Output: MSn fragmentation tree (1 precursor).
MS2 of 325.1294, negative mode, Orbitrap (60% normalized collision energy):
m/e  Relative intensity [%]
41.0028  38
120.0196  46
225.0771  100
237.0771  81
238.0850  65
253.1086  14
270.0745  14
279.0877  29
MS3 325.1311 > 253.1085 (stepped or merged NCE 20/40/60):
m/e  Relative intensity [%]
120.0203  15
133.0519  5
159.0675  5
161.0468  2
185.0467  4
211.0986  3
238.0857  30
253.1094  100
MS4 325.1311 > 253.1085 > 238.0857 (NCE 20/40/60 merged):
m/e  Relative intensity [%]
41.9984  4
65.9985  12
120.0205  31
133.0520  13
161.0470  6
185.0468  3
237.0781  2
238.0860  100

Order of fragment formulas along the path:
C17H17N4O3- -(C3H4O2)-> C14H13N4O- -(CH3)-> C13H10N4O-
ADDUCT: [M-H]-
FORMULA: C17H18N4O3
SMILES: CCOC(=O)CCc1c(C)nc2nc(-c3ccccc3)[nH]n2c1=O
